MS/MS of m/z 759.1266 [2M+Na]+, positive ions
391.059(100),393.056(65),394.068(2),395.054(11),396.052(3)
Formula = C17H18Cl2N2O3
Rdbe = 9
Instrument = Bruker timsTOF Pro 2
Collision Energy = 40 eV
Ccs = 266.9
